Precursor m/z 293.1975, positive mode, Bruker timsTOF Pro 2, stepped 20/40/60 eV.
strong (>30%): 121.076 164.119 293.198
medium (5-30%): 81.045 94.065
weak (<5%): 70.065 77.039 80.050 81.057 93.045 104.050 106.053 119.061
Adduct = [M+H]+
Formula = C15H24N4O2
Rdbe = 6
Groups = amide, tertiary amine, piperidine, morpholine, pyrazole
Smiles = O=C(CCN1CCC(c2ccn[nH]2)CC1)N1CCOCC1
